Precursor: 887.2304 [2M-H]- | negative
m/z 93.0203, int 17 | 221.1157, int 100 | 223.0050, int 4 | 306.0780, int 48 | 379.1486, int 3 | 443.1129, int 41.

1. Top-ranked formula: C17H19F3N6O3S
2. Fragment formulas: 221.1157 C9H13N6O-
3. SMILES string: CC(C)CC(NS(=O)(=O)Cc1cccc(C(F)(F)F)c1)c1nc(-c2nnc[nH]2)no1
4. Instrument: Bruker timsTOF Pro 2
5. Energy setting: 40 eV
6. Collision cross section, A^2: 276.9
